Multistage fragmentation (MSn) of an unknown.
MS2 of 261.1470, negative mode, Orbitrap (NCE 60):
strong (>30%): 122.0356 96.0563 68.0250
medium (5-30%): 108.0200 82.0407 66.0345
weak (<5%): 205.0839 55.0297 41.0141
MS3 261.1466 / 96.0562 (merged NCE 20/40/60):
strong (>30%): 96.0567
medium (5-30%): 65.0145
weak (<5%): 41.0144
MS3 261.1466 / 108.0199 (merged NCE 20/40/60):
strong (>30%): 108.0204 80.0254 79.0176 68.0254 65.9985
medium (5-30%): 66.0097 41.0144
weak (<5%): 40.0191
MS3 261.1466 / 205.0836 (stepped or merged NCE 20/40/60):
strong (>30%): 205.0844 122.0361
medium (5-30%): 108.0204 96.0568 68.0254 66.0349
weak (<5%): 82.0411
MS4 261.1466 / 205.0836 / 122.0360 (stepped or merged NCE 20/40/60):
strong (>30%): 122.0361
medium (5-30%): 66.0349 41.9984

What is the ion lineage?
C12H17N6O-, minus C8H11N3O gives C4H6N3-
C12H17N6O-, minus C8H15N3 gives C4H2N3O-
C12H17N6O-, minus C4H8 gives C8H9N6O-, minus C3H5N3 gives C5H4N3O-
Adduct: [M-H]-
Formula: C12H18N6O
Smiles: Cc1cc(NC(=O)Cn2cncn2)n(C(C)(C)C)n1
